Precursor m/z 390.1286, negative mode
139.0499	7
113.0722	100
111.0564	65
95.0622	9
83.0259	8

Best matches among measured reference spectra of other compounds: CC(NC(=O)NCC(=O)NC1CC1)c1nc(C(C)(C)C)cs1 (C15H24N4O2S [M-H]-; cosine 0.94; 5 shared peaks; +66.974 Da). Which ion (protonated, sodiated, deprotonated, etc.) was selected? [M+HCOO]-. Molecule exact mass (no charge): 345.1300. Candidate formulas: C15H18F3N3O3 (+1.1 ppm), C14H29Cl2NO2S (+2.3 ppm), C21H16FN3O (+7.7 ppm), C10H19N9O3S (-8.0 ppm); 66 CHNOPSFCl formulas within 10 ppm. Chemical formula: C15H18F3N3O3. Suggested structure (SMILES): COc1ccc(CNC(=O)NCC(=O)NC2CC2)c(C(F)(F)F)c1. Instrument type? Bruker timsTOF Pro 2. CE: 60 eV. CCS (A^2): 187.5.
